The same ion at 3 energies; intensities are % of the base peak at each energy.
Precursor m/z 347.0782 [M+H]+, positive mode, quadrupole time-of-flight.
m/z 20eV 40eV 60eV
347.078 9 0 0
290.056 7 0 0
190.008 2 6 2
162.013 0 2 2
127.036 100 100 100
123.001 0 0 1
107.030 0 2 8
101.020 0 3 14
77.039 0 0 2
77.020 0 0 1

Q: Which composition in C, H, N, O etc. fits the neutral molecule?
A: C16H12F2N4OS
Q: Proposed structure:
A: CN(Cc1ccc(F)c(F)c1)C(=O)c1csc(-c2cnccn2)n1
